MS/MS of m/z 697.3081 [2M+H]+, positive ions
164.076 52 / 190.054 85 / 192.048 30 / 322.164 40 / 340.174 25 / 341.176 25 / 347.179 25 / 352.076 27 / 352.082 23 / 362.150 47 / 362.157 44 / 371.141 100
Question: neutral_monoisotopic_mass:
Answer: 348.1508
Question: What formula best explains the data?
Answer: C18H24N2O3S
Question: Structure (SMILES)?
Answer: C1CN(C(=O)NCC2C3Cc4ccccc4C23)CC1CS(C)(=O)=O
Question: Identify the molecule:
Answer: N-({1H,1aH,6H,6aH-cyclopropa[a]inden-1-yl}methyl)-3-(methanesulfonylmethyl)pyrrolidine-1-carboxamide
Question: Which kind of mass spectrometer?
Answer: Bruker timsTOF Pro 2
Question: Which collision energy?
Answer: 60 eV
Question: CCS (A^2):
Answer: 247.5
